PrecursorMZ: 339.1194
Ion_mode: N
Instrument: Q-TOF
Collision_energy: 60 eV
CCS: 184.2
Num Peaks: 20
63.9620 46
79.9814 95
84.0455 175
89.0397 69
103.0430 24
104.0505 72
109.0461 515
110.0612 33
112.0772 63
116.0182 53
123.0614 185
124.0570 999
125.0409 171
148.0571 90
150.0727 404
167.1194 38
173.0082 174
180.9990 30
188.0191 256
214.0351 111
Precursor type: [M-H]-
Exact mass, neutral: 340.1257
Ion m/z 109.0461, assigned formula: C7H6F-
Elemental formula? C16H21FN2O3S
Which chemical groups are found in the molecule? amide, sulfonamide, benzene ring, piperidine, aryl fluoride
SMILES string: Cc1cc(F)cc(S(=O)(=O)NC2CCN(C(=O)C3CC3)CC2)c1
Name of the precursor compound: N-(1-cyclopropanecarbonylpiperidin-4-yl)-3-fluoro-5-methylbenzene-1-sulfonamide
